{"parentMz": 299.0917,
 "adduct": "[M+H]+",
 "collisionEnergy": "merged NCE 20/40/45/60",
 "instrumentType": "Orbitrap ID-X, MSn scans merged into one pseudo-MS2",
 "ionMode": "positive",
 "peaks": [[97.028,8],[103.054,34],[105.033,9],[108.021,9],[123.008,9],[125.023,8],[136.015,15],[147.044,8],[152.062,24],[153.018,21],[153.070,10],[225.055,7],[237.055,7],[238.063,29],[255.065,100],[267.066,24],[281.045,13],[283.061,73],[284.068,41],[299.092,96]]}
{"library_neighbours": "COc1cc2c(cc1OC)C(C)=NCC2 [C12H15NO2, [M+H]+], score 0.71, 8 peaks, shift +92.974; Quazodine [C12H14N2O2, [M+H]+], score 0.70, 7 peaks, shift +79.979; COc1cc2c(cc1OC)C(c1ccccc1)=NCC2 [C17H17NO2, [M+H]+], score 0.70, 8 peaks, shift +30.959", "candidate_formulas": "C17H14O5 (+1.0 ppm), C10H14N6O3S (-1.3 ppm), C15H16F2O2S (+1.7 ppm), C18H10N4O (-3.5 ppm); 22 CHNOPSFCl formulas within 5 ppm", "formula": "C17H14O5", "neutral_losses": "CH3 (a methyl radical) to 284.068; CH4O (methanol) to 267.066", "rdbe": "11", "class": "O-methylated flavonoids", "np_class": "Shikimates and Phenylpropanoids / Flavonoids / Flavones", "smiles": "COc1cc(O)c2c(=O)cc(-c3ccccc3)oc2c1OC", "name": "Moslosooflavone"}
